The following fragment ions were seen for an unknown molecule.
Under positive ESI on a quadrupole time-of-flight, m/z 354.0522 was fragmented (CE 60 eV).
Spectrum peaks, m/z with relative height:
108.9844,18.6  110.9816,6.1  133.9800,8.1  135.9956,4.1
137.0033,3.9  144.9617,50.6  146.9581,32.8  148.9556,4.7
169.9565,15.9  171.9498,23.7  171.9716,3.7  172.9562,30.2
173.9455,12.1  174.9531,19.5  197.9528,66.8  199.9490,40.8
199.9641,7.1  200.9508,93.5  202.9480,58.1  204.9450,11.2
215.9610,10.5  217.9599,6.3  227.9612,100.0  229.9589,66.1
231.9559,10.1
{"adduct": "[M+H]+", "neutral_mass": "353.0446", "precursor_ion": "C14H14Cl2N5O2+", "fragments": "227.9612 C9H4Cl2NO2+; 215.9610 C8H4Cl2NO2+; 200.9508 C8H3Cl2O2+; 197.9528 C8H2Cl2NO+; 172.9562 C7H3Cl2O+; 169.9565 C7H2Cl2N+; 144.9617 C6H3Cl2+; 108.9844 C6H2Cl+", "formula": "C14H13Cl2N5O2", "rdbe": "10", "groups": "imide, benzene ring, aryl chloride", "smiles": "CCCCn1nnnc1CN1C(=O)c2cc(Cl)c(Cl)cc2C1=O"}
